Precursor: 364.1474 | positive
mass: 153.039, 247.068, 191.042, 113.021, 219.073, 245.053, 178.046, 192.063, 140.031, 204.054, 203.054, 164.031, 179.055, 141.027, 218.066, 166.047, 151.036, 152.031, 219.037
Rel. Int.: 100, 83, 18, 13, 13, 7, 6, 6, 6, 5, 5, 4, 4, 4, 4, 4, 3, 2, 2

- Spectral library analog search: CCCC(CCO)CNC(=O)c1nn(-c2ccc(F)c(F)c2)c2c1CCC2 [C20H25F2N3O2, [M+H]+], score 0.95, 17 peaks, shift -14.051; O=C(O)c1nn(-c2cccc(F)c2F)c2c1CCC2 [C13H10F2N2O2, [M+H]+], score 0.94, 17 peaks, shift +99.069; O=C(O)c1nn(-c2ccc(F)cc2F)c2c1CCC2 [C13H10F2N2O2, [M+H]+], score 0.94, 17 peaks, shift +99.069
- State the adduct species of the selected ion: [M+H]+
- So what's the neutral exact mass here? 363.1394
- Formula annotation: C18H19F2N3O3
- Propose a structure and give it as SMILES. O=C(NCC1COCCO1)c1nn(-c2ccc(F)c(F)c2)c2c1CCC2
- MS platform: Bruker timsTOF Pro 2
- CE: 60 eV
- Collision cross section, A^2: 187.9
